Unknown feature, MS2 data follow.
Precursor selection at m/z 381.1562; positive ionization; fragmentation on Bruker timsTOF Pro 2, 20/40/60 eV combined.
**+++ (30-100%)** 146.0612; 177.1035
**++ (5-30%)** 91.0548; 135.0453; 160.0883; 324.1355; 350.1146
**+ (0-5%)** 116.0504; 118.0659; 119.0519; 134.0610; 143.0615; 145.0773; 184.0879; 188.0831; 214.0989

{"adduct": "[M+H]+", "neutral_mass": "380.1485", "precursor_ion": "C20H21N4O4+", "fragments": "350.1146 C19H16N3O4+; 177.1035 C10H13N2O+; 146.0612 C9H8NO+; 135.0453 C8H7O2+; 91.0548 C7H7+", "neutral_losses": "CH5N (methylamine) to 350.1146", "formula": "C20H20N4O4", "rdbe": "13", "groups": "amide, aniline nitrogen, benzene ring", "smiles": "CNC(=O)c1cc(C)ccc1NCc1noc(C2COc3ccccc3O2)n1"}
